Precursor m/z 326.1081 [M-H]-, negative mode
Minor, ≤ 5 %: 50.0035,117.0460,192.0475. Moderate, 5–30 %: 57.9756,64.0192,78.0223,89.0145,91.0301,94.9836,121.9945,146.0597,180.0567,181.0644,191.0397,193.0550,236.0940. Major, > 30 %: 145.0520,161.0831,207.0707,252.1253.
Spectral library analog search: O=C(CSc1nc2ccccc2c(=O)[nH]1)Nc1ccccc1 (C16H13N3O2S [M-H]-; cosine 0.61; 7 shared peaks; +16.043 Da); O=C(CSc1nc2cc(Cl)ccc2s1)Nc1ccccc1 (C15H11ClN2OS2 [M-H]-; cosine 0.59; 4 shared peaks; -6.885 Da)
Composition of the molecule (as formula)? C16H17N5OS
Assign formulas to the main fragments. 207.0707 C9H11N4S-; 161.0831 C8H9N4-; 145.0520 C7H5N4-
Anyone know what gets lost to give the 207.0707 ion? C7H5NO
Give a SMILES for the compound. CC(C)c1nnc2ccc(SCC(=O)Nc3ccccc3)nn12
Instrument: Orbitrap ID-X, MSn scans merged into one pseudo-MS2
CE: merged NCE 20/30/40/60
